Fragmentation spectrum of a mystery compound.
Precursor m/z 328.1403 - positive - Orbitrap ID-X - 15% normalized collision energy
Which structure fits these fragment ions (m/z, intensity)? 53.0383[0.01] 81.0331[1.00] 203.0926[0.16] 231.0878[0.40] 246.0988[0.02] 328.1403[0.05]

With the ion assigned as [M+H]+, the free molecule has mass 328.1403 - 1.0073 = 327.1330.
Exam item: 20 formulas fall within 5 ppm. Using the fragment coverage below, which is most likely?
C16H17N5O3 -0.4 ppm, 100%
C16H25NO2S2 +1.1 ppm, 100%
C11H18ClN9O +2.3 ppm, 100%
C10H18N9O2P +2.8 ppm, 100%
Equal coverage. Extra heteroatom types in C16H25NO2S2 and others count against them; C16H17N5O3 stands (-0.4 ppm, RDBE 11).
So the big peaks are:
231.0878 C11H11N4O2+, loss of C5H7NO
203.0926 C10H11N4O+, loss of C6H7NO2
81.0331 C5H5O+, loss of C11H13N5O2
Bond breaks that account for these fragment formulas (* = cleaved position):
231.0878 *C(=O)Cn1ncn2nc3c(c2c1=O)CCCC3
203.0926 *Cn1ncn2nc3c(c2c1=O)CCCC3
81.0331 *Cc1ccco1
Final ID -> O=C(Cn1ncn2nc3c(c2c1=O)CCCC3)NCc1ccco1 | C16H17N5O3
